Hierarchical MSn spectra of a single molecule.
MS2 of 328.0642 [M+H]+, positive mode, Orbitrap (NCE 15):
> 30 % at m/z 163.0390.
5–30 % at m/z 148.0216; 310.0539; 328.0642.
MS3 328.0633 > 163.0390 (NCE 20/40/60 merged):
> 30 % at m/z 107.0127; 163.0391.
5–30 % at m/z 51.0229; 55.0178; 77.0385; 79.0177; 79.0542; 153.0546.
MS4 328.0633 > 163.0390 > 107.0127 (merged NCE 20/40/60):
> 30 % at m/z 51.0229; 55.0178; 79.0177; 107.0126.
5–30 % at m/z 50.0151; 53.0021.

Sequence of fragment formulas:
C17H14NO4S+ -(C8H7NOS)-> C9H7O3+ -(C3H4O)-> C6H3O2+
FORMULA	C17H13NO4S
SMILES	O=C(OCc1nc2ccccc2s1)c1ccc2c(c1)OCCO2
